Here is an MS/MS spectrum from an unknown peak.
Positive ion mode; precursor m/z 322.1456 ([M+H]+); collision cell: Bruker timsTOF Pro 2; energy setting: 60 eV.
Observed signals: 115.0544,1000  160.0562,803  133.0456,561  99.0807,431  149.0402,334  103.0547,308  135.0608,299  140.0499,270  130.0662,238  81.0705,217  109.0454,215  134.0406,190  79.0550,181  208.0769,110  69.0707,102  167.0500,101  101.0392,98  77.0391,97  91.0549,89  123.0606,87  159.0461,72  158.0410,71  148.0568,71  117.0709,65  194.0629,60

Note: [M+H]+ assumed; M = 322.1456 - 1.0073 = 321.1383 Da.
Elemental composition C17H20FNO4 (+2.1 ppm, RDBE 8), picked from 36 formulas within 10 ppm.
Top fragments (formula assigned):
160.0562 C10H7FN+, loss of C7H14O4
149.0402 C9H6FO+, loss of C8H15NO3
135.0608 C9H8F+, loss of C8H13NO4
133.0456 C9H6F+, loss of C8H15NO4
115.0544 C9H7+, loss of C8H14FNO4
103.0547 C8H7+, loss of C9H14FNO4
99.0807 C6H11O+, loss of C11H10FNO3
Substructures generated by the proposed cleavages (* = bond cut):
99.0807 *C1(C)CCCOC1
Confirmed: CC1(C(=O)N2CCc3cc(F)c(C(=O)O)cc3C2)CCCOC1 (C17H20FNO4).
